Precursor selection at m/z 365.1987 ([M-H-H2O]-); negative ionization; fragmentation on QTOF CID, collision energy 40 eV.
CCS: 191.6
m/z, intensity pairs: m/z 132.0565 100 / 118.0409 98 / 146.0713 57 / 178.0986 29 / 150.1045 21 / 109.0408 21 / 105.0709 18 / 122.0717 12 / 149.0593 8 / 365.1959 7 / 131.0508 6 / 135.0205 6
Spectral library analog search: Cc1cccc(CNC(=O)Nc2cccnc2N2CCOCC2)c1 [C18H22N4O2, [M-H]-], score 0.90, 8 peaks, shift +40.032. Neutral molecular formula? C21H28N4O3. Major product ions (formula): 146.0713 C8H8N3-; 132.0565 C7H6N3-; 118.0409 C6H4N3-. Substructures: amide; methoxy; tertiary amine; benzene ring; piperidine; pyrazole. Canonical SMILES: COc1ccc(OC)c(C2CC2C(=O)Nc2cnn(C3CCN(C)CC3)c2)c1. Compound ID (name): 2-(2,5-dimethoxyphenyl)-N-[1-(1-methylpiperidin-4-yl)-1H-pyrazol-4-yl]cyclopropane-1-carboxamide.
